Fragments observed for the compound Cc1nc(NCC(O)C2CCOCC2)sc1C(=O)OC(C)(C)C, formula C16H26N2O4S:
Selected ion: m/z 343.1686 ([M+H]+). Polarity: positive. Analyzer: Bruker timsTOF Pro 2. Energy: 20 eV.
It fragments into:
269.0959 61 C12H17N2O3S+
287.1069 999 C12H19N2O4S+
289.1042 63
343.1695 53 C16H27N2O4S+
